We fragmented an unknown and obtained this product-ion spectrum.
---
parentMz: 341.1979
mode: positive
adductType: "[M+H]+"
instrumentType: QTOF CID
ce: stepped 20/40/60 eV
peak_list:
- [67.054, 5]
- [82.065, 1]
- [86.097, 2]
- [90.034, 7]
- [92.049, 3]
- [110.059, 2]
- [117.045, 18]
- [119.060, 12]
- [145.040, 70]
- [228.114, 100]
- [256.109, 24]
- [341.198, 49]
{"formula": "C19H24N4O2", "smiles": "CC(NC(=O)C1(NC(=O)c2ccc3[nH]ncc3c2)CCCC1)C1CC1"}
